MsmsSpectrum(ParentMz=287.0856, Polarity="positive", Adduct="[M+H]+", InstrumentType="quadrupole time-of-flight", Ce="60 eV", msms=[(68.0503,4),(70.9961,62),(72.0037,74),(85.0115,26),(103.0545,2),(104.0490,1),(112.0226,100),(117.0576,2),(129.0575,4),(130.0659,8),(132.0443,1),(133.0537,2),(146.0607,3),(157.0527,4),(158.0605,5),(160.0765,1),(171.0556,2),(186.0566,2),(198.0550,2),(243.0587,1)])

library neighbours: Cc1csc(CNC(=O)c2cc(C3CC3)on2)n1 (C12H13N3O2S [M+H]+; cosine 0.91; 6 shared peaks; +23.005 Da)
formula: C15H14N2O2S
groups: methoxy, benzene ring, pyridine, thiazole
smiles: COc1ccc2c(OCc3nc(C)cs3)ccnc2c1
